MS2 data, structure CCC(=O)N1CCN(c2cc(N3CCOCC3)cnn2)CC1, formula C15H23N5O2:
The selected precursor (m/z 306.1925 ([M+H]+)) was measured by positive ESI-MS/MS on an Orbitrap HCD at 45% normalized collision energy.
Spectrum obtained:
70.0649 (4, C4H8N+), 100.0756 (2, C5H10NO+), 181.1085 (7, C8H13N4O+), 207.1243 (26, C10H15N4O+), 233.1399 (4, C12H17N4O+), 250.1665 (100, C12H20N5O+), 288.1826 (6, C15H22N5O+), 306.1931 (9, C15H24N5O2+)
